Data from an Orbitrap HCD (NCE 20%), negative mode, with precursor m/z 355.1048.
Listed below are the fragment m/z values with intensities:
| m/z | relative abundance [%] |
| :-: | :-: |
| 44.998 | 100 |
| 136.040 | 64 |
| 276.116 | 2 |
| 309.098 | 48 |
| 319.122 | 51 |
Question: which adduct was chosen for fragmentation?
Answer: [M+HCOO]-
Question: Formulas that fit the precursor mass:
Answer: C16H14N4O3 (0.0 ppm), C12H19FO8 (+0.6 ppm), C13H18ClF3N2O (+2.0 ppm), C9H14N10OS (-2.2 ppm); 23 CHNOPSFCl formulas within 5 ppm
Question: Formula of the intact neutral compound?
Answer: C16H14N4O3
Question: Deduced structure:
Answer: O=C(NCc1cnn2ccccc12)Nc1ccc2c(c1)OCO2
